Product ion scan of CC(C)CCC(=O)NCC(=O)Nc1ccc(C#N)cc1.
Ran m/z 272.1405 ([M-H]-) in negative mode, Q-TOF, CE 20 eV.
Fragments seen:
mz_array = [117.046,154.087,174.068,272.141]
intensity_array = [1.00,0.18,0.71,0.37]
ann = ["C7H5N2-","C8H12NO2-","C9H8N3O-","C15H18N3O2-"]
